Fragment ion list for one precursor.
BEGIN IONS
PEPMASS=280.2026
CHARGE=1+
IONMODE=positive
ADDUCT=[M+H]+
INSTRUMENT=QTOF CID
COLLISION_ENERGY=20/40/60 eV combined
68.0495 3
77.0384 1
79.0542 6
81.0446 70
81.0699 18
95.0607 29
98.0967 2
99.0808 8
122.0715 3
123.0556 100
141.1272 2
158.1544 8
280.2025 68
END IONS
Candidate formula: C15H25N3O2. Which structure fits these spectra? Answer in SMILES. CC(C)OC1CC(NC(=O)CCc2c[nH]cn2)C1(C)C.
